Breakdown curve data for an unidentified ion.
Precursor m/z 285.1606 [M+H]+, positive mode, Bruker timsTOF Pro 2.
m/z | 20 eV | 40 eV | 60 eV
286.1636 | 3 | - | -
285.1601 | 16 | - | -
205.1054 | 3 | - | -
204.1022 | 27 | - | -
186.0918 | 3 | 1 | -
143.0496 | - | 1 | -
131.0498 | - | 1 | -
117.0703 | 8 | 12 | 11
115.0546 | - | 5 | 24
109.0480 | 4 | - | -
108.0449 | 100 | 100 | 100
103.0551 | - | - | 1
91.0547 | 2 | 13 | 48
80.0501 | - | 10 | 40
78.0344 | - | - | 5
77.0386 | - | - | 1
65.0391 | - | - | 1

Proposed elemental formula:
C17H20N2O2
Candidate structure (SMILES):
Cn1cccc1C(=O)N1CCOCC1Cc1ccccc1
